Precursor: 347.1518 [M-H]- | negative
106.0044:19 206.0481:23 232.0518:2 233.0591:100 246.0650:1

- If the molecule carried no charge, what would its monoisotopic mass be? 348.1586
- Formulas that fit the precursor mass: C13H20N10S (-0.7 ppm), C20H20N4O2 (+1.3 ppm), C12H24N6O4S (+3.2 ppm), C19H24O6 (+5.1 ppm), C17H24N4O2S (-8.4 ppm); 61 CHNOPSFCl formulas within 10 ppm
- Candidate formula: C20H20N4O2
- Interpreted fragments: 206.0481 C13H6N2O-; 106.0044 C4N3O-
- Proposed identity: 5-{[2-(morpholin-4-yl)ethyl]amino}-2-(naphthalen-1-yl)-1,3-oxazole-4-carbonitrile
- Structure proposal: C(#N)c1nc(-c2cccc3ccccc23)oc1NCCN1CCOCC1
- Instrument: Bruker timsTOF Pro 2
- Energy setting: 40 eV
- Collision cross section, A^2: 194.1
